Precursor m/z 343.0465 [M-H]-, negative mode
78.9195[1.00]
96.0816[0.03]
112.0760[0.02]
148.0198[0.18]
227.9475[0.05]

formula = C14H18BrFN2O2
groups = alcohol, urea, benzene ring, pyrrolidine, aryl fluoride, aryl bromide
smiles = CC1CCN(C(=O)NCc2cc(F)ccc2Br)C1CO
instrument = Bruker timsTOF Pro 2
collision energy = 40 eV
ccs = 172.1
